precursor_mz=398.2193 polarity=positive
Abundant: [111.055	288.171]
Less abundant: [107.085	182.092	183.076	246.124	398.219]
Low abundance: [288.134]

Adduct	[M+H]+
Formula	C21H27N5O3
Fragments	288.171 C16H22N3O2+, 246.124 C13H16N3O2+, 111.055 C5H7N2O+
Smiles	n1c(C(=O)N2CC3CCCC3(COc3ncc(C)cn3)C2)ccc(=O)n1C(C)C
Instrument	Orbitrap ID-X
Collision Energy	20% (normalized)
